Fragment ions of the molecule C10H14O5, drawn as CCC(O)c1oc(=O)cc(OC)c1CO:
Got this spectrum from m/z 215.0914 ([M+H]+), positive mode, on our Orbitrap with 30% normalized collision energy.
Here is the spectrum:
- FAINT: 109.064 / 119.049 / 140.047 / 153.054 / 165.055
- MODERATE: 68.997 / 91.054 / 95.049 / 97.065 / 123.044 / 123.080 / 147.044 / 151.075 / 155.034 / 157.049 / 168.042 / 179.070
- INTENSE: 57.033 / 141.054 / 215.091
